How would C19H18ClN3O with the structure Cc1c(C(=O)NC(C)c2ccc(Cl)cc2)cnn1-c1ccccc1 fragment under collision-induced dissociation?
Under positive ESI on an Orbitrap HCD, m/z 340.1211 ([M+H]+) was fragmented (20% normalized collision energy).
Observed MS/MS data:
"peak_mz","Relative","annotation"
"340.1207","100","C19H19ClN3O+"
"202.0974","65","C11H12N3O+"
"185.0709","6","C11H9N2O+"
"159.0916","2","C10H11N2+"
"139.0307","40","C8H8Cl+"
